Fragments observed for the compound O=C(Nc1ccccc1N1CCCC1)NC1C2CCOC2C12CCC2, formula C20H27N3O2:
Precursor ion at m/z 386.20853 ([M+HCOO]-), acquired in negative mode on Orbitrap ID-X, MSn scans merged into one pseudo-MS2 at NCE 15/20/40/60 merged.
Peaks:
- > 30 %: 44.99772
- 5–30 %: 161.10820 [C10H13N2-]; 340.20289 [C20H26N3O2-]
